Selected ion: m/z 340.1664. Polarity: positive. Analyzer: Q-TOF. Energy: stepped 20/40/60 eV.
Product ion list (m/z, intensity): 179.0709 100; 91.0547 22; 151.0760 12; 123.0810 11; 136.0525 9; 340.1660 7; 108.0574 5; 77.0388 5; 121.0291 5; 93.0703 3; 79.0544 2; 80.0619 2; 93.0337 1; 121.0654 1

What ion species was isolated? [M+H]+. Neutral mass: 339.1583. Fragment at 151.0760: C9H11O2+. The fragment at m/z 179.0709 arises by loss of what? C9H11N3. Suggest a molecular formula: C19H21N3O3. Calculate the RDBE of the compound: 11. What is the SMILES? COc1cc(C(=O)N(CCC#N)Cc2ccccn2)cc(OC)c1C. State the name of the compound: N-(2-cyanoethyl)-3,5-dimethoxy-4-methyl-N-[(pyridin-2-yl)methyl]benzamide.
